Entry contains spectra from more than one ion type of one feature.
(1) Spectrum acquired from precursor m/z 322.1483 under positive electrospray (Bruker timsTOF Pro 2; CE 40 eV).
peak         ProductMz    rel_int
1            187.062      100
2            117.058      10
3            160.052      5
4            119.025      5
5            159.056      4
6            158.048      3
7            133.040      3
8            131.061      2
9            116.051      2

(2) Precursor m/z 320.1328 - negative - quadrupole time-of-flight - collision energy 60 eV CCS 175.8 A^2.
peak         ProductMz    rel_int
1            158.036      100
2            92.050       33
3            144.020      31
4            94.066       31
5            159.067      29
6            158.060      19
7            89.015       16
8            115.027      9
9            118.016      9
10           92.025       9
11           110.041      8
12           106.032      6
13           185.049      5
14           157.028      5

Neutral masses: 321.1410 from 322.1483 as [M+H]+; 321.1401 from 320.1328 as [M-H]-.
What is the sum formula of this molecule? C15H17F2N5O
Fragment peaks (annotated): from the [M-H]- precursor, 185.049 C9H5N4O-; 159.067 C8H7N4-; 106.032 C6H4NO-; 94.066 C6H8N-; 92.050 C6H6N-
Which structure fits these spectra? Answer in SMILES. CC1CN(C(=O)Nc2ccc(-n3cccn3)nc2)CCC1(F)F
